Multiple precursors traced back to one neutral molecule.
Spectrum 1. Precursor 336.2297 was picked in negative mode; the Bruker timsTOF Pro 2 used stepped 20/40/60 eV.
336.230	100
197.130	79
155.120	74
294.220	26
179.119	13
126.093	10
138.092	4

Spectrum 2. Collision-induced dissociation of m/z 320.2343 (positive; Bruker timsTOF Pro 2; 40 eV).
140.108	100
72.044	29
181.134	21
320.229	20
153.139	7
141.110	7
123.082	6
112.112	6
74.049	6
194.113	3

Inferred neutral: 337.2370 from 336.2297 as [M-H]-, 337.2376 from 320.2343 as [M+H-H2O]+
- Elemental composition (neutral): C18H31N3O3
- Label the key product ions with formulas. from the [M+H-H2O]+ precursor, 181.134 C10H17N2O+, 153.139 C9H17N2+, 140.108 C8H14NO+, 123.082 C8H11O+, 72.044 C3H6NO+
- Proposed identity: N-cyclopentyl-3-[(1-acetamido-4-methylcyclohexyl)formamido]propanamide
- Structure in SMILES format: O=C(CCNC(=O)C1(NC(C)=O)CCC(C)CC1)NC1CCCC1
